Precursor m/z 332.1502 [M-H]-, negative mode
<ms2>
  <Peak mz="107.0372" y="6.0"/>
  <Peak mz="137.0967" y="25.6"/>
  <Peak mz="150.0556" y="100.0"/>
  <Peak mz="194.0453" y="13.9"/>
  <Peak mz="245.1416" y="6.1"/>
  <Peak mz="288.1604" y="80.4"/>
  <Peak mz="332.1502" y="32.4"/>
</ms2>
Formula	C18H23NO5
Precursor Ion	C18H22NO5-
Smiles	CC(=O)Oc1ccc(NC(=O)CCC2CCCCC2)c(C(=O)O)c1
Instrument	Orbitrap ID-X
Collision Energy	NCE 30%
